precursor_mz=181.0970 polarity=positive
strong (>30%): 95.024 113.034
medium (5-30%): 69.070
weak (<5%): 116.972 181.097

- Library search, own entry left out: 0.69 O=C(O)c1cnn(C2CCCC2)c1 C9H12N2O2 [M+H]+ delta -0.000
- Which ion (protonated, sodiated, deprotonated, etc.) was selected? [M+H]+
- Which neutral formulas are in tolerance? C9H12N2O2 (-0.9 ppm), C4H13ClN6 (+3.9 ppm)
- Molecular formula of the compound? C9H12N2O2
- What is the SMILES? C1CCCC1n1nccc1C(=O)O
- Which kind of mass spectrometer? Orbitrap ID-X
- Collision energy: NCE 20
